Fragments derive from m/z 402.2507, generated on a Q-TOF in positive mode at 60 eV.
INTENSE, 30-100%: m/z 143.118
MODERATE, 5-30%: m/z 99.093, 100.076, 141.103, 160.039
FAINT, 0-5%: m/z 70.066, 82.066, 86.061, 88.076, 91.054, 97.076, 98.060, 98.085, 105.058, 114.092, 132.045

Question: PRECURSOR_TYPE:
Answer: [M+H]+
Question: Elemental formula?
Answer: C21H31N5O3
Question: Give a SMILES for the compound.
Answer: CN1CCN(C(=O)c2ccc(CNC(=O)N3CCN4CCOCC4C3)cc2)CC1
